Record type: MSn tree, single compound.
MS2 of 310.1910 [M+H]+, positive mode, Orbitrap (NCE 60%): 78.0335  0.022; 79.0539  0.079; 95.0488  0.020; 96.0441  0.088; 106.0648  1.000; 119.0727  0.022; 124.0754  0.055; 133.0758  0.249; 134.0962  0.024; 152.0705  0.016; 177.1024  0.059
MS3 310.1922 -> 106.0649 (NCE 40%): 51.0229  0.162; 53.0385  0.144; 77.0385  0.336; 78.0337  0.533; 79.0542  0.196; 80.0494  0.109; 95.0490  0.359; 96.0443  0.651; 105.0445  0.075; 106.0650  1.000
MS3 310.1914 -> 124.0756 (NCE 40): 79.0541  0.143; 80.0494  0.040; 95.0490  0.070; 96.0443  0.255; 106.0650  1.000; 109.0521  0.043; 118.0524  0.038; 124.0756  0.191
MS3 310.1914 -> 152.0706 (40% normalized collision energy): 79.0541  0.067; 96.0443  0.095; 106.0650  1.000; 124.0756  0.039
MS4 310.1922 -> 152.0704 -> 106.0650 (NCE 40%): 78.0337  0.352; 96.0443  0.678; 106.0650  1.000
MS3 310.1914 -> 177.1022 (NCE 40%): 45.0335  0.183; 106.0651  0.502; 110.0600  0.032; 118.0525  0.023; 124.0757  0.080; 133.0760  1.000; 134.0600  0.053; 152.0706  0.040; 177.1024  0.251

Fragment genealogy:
C19H24N3O+ -(C12H16N2O)-> C7H8N+
C19H24N3O+ -(C9H11N)-> C10H13N2O+
Which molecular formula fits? C19H23N3O
Enter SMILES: CCc1cccnc1C(=O)N1CCN(c2cccc(C)c2)CC1
